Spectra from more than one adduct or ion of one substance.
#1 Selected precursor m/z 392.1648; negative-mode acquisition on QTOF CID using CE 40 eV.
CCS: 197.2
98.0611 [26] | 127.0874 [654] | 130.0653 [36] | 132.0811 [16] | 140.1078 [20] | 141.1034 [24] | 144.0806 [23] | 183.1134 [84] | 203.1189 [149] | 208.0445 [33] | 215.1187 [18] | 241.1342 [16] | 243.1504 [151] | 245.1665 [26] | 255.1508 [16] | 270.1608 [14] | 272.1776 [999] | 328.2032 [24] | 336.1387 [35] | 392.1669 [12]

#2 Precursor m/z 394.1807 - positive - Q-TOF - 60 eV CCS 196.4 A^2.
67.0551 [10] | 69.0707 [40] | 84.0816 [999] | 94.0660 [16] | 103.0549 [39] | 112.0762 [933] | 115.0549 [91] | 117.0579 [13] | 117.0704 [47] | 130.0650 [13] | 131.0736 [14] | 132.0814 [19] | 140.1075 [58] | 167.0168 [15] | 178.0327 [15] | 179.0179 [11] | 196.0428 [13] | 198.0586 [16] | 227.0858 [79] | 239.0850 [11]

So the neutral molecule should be 393.1721 from 392.1648 as [M-H]-; 393.1734 from 394.1807 as [M+H]+.
Deduce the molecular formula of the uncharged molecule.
C19H27N3O4S
Annotate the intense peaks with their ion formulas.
from the [M+H]+ precursor, 140.1075 C8H14NO+, 117.0704 C9H9+, 115.0549 C9H7+, 112.0762 C6H10NO+, 84.0816 C5H10N+
Annotated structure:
CCC(=O)N1CCCC(C(=O)N2CCc3c(cccc3S(=O)(=O)NC)C2)C1
